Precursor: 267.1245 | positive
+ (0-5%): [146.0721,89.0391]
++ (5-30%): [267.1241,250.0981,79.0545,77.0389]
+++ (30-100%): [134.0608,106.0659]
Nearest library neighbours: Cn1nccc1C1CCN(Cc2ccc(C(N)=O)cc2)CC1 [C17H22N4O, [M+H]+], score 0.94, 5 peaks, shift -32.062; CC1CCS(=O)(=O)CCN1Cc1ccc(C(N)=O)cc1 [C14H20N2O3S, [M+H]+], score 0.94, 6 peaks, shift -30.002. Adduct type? [M+H]+. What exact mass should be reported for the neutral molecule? 266.1168. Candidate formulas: C12H23FOS2 (-0.8 ppm), C15H14N4O (+1.7 ppm), C13H19N2O2P (-4.5 ppm), C8H11FN10 (+7.5 ppm), C11H20ClFN2O2 (-9.4 ppm); 19 CHNOPSFCl formulas within 10 ppm. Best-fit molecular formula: C15H14N4O. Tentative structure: CN(Cc1ccc(C(N)=O)cc1)c1ccc(C#N)cn1. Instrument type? Bruker timsTOF Pro 2. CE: stepped 20/40/60 eV. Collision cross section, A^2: 167.8.
